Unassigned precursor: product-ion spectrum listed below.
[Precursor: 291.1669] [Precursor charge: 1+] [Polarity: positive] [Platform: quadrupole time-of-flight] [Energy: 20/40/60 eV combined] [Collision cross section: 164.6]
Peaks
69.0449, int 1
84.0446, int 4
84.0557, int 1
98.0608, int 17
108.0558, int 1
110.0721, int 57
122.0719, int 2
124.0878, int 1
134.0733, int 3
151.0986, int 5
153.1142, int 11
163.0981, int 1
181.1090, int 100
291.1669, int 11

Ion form [M+H]+; neutral M computed as 291.1669 - 1.0073 = 290.1596.
My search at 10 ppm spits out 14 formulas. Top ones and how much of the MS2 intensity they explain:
C12H18N8O -2.5 ppm, 100%
C14H21F3N2O -3.4 ppm, 100%
C9H19FN8O2 -6.5 ppm, 99%
Tied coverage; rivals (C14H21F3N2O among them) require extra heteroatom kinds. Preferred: C12H18N8O, -2.5 ppm, RDBE 8.
Interpreting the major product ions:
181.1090 C8H13N4O+, loss of C4H6N4
153.1142 C7H13N4+, loss of C5H6N4O
151.0986 C7H11N4+, loss of C5H8N4O
110.0721 C5H8N3+, loss of C7H11N5O
98.0608 C5H8NO+, loss of C7H11N7
Here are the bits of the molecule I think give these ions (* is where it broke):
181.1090 *CN1CCOC(c2nc(C)n[nH]2)C1
110.0721 *CC(*)c1nc(C)n[nH]1
98.0608 *CN1CCOC(*)C1
The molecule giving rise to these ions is Cc1n[nH]c(C2CN(Cc3nnnn3C3CC3)CCO2)n1 (C12H18N8O).
